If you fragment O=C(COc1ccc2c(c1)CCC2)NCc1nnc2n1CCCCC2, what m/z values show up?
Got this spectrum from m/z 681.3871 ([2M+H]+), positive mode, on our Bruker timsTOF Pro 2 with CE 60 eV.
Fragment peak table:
150.1033:19 165.1137:5 167.1290:17 179.1299:19 208.1324:11 313.2025:13 341.1973:100
Ion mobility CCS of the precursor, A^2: 256.5
